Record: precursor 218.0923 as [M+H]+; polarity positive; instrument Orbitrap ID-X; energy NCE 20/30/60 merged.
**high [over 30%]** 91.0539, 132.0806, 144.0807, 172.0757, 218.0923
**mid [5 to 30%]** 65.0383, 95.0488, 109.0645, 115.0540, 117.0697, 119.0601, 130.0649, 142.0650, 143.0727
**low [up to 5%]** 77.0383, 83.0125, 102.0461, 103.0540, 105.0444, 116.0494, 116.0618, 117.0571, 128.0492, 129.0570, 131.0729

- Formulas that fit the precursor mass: C11H11N3O2 (-0.5 ppm), C8H15ClF3N (+2.4 ppm), C6H12ClN7 (+3.5 ppm), C6H14F3N3S (-4.7 ppm)
- What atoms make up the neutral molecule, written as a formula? C11H11N3O2
- Present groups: carboxylic acid; benzene ring
- Putative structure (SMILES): Cc1ccc(-n2nnc(C(=O)O)c2C)cc1
